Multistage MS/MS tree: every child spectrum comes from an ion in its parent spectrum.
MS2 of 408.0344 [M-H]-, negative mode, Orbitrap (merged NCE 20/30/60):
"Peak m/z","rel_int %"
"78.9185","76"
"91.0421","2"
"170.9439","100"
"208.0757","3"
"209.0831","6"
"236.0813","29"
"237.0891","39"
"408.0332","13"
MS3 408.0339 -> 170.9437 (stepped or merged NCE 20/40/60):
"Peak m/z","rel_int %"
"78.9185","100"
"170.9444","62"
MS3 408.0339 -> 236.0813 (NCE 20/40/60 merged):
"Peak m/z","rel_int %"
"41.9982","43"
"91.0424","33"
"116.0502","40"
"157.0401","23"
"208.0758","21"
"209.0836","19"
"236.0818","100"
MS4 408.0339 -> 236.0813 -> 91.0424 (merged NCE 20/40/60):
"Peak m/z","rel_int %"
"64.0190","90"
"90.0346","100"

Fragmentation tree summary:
C20H15BrN3O2- -(C6H5BrO)-> C14H10N3O- -(C8H5N2O)-> C6H5N-
FORMULA: C20H16BrN3O2
SMILES: O=C(NN=Cc1ccncc1)c1ccc(COc2ccccc2Br)cc1
